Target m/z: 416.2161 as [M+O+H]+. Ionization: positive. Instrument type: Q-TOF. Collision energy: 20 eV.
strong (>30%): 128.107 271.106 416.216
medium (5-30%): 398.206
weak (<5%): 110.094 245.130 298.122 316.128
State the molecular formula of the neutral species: C20H28F3N3O2
rdbe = 7
Canonical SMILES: CCN1CCC(NC(=O)NCC2CCOC2(C)C)C1c1cc(F)c(F)c(F)c1
Assigned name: 1-[(2,2-dimethyloxolan-3-yl)methyl]-3-[1-ethyl-2-(3,4,5-trifluorophenyl)pyrrolidin-3-yl]urea
